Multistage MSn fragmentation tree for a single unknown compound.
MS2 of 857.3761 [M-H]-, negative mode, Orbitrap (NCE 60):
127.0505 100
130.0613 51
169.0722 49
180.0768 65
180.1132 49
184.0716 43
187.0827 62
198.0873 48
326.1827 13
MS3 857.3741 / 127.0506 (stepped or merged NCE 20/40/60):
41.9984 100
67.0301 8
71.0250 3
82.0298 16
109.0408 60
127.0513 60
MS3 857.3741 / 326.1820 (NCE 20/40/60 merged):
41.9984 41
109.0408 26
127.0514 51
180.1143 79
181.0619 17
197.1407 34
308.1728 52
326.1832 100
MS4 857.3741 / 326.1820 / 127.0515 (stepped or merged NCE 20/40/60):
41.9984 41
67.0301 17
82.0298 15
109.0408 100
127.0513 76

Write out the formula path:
C33H53N12O15-, minus C28H46N10O13 gives C5H7N2O2-
Formula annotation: C33H54N12O15. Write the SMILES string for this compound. CC(NC(=O)C1CCC(=O)N1)C(=O)NC(CCCCN)C(=O)NC(CO)C(=O)NC(CCC(N)=O)C(=O)NCC(=O)NCC(=O)NC(CO)C(=O)NC(CC(N)=O)C(=O)O. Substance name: Nonathymulin.
